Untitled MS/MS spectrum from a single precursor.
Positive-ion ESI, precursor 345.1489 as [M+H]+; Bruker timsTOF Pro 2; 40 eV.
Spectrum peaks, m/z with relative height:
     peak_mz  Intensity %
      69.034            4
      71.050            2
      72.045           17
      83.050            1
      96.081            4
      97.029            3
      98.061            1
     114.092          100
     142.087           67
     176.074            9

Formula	C15H24N2O5S
Rdbe	5
Smiles	CN(C)C(=O)C1CCC(C(=O)N(C2CC2)C2CCS(=O)(=O)C2)O1
